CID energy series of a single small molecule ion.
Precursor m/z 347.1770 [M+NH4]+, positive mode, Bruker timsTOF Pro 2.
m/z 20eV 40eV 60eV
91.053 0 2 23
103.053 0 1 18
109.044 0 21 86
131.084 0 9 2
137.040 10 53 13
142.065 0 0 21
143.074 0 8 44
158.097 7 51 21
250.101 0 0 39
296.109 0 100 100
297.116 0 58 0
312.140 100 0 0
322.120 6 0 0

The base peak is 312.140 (C19H19FNO2+) when the collision energy is low and 296.109 (C18H15FNO2+) when it is high.
Fragmentation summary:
312.140 C19H19FNO2+; 297.116 C18H16FNO2+; 296.109 C18H15FNO2+; 250.101 C17H13FN+; 158.097 C11H12N+; 142.065 C10H8N+; 137.040 C8H6FO+; 109.044 C7H6F+
Neutral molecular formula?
C19H20FNO3
In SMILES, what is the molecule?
CC(C)(C#N)c1ccccc1COc1c(CO)cc(F)cc1CO
